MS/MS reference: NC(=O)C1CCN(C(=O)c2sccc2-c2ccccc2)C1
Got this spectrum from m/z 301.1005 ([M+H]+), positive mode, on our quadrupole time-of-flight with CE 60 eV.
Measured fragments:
strong (>30%): 115.055
medium (5-30%): 159.027 [C10H7S+] 187.022 [C11H7OS+]
weak (<5%): 158.019 [C10H6S+]
CCS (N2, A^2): 164.7
